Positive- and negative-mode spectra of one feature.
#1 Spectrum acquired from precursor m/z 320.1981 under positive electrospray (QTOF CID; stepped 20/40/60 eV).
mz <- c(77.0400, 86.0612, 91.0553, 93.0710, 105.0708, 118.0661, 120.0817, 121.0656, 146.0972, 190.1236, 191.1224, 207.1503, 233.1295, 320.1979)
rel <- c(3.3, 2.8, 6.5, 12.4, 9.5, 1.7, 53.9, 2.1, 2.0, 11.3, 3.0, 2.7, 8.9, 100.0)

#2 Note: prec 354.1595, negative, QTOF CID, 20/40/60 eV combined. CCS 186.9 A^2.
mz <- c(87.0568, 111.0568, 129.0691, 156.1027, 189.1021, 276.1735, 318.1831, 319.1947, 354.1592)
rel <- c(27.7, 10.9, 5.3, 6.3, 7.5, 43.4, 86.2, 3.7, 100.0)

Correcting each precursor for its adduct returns 319.1908 from 320.1981 as [M+H]+; 319.1901 from 354.1595 as [M+Cl]-.
1. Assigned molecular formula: C17H25N3O3
2. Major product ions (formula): from the [M+H]+ precursor, 233.1295 C13H17N2O2+; 190.1236 C12H16NO+; 120.0817 C8H10N+; 105.0708 C8H9+; 93.0710 C7H9+
3. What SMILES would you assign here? CC(=O)NC(C)C(=O)NCc1ccccc1CN1CCOCC1
